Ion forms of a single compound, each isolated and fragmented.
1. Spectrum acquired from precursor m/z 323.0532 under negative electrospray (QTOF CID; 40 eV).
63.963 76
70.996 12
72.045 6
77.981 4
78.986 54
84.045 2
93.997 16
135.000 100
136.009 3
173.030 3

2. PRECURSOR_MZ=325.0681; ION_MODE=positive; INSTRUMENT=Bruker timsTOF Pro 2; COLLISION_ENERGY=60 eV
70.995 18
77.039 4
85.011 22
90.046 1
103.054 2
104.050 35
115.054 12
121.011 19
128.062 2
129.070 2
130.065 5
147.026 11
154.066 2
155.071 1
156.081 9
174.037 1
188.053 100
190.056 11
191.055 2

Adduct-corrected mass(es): 324.0605 from 323.0532 as [M-H]-, 324.0608 from 325.0681 as [M+H]+.
{"formula": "C14H16N2O3S2", "fragments": "from the [M-H]- precursor, 135.000 C3H5NO3S-; 93.997 CH4NO2S-; 78.986 CH3O2S-; 72.045 C3H6NO-; 63.963 O2S-", "name": "N-methyl-2-[(4-methyl-2-phenyl-1,3-thiazol-5-yl)methanesulfonyl]acetamide", "smiles": "CNC(=O)CS(=O)(=O)Cc1sc(-c2ccccc2)nc1C"}
